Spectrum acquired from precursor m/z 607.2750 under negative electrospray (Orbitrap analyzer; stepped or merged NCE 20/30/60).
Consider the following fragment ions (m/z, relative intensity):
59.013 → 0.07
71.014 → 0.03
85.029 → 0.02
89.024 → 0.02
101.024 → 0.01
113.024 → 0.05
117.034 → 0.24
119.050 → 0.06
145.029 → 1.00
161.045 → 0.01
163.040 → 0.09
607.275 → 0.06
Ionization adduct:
[M-H]-
Proposed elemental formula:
C31H44O12
Main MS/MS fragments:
163.040 C9H7O3-; 145.029 C9H5O2-; 119.050 C8H7O-; 117.034 C8H5O-; 113.024 C5H5O3-; 71.014 C3H3O2-; 59.013 C2H3O2-
Double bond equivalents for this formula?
10
Substructures:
ester, phenol, alcohol, glycoside, benzene ring, prenyl
Candidate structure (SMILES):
CC(C)=CCCC(C)=CCOC1OC(CO)C(OC(=O)C=Cc2ccc(O)cc2)C(OC2OC(C)C(O)C(O)C2O)C1O
Putative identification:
ligurobustoside C
